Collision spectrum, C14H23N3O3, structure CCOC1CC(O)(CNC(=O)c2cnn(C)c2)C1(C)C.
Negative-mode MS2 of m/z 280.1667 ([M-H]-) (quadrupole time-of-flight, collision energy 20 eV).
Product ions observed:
质荷比	相对强度	归属
280.1665	100	C14H22N3O3-
165.0541	52	C9H9O3-
164.0474	36	C7H6N3O2-
234.1255	23	C12H16N3O2-
198.1137	23	C10H16NO3-
152.0721	7	C8H10NO2-
81.0450	4	C4H5N2-
208.1059	3
CCS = 168.6
